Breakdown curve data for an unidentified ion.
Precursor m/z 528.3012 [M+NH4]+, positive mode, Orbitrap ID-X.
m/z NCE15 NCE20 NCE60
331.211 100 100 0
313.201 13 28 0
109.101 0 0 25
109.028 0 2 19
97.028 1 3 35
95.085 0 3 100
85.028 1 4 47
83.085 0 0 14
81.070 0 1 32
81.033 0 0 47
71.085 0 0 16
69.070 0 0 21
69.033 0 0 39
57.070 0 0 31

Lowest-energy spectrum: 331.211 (C17H31O6+) on top. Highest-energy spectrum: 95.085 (C7H11+) on top.
Fragments: 331.211 C17H31O6+; 313.201 C17H29O5+; 109.101 C8H13+; 109.028 C6H5O2+; 97.028 C5H5O2+; 95.085 C7H11+; 85.028 C4H5O2+; 83.085 C6H11+
Formula: C23H42O12
Class: Lipids and lipid-like molecules > Saccharolipids
Smiles: C1(CO)OC(OC2OC(COC(=O)CCCCCCCC(C)C)C(O)C(O)C2O)C(O)C(O)C1O
